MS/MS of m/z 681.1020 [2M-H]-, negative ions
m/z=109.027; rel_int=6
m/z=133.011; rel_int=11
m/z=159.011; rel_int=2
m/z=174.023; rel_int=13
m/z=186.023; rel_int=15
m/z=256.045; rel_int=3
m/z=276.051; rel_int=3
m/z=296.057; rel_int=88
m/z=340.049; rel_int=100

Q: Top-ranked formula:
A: C12H14F3NO5S
Q: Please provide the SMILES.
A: Cc1cc(S(=O)(=O)N2CC(C(=O)O)C(C(F)(F)F)C2)c(C)o1
Q: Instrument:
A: Bruker timsTOF Pro 2
Q: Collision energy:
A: 40 eV
Q: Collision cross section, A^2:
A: 227.2
